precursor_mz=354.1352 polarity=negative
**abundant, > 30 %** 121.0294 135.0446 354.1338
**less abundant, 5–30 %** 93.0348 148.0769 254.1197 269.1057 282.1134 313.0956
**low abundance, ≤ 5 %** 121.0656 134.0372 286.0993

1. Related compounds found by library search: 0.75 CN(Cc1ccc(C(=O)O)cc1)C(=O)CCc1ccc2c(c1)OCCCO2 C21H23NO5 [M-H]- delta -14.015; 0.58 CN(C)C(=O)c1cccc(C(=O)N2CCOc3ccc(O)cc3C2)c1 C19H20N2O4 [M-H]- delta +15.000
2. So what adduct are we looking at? [M-H]-
3. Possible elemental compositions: C20H21NO5 (+1.4 ppm), C9H20F2N9O2P (-5.9 ppm), C20H22ClN3O (-7.5 ppm), C16H22F5NS (+8.9 ppm); 63 CHNOPSFCl formulas within 10 ppm
4. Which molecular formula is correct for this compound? C20H21NO5
5. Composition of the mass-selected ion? C20H20NO5-
6. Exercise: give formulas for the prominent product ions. 269.1057 C16H15NO3-; 135.0446 C8H7O2-; 121.0294 C7H5O2-
7. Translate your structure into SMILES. O=C(CCc1ccc2c(c1)OCCCO2)NCc1cccc(C(=O)O)c1
8. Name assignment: 3-{[3-(3,4-dihydro-2H-1,5-benzodioxepin-7-yl)propanamido]methyl}benzoic acid
9. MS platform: Bruker timsTOF Pro 2
10. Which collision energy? stepped 20/40/60 eV
11. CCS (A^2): 184.2
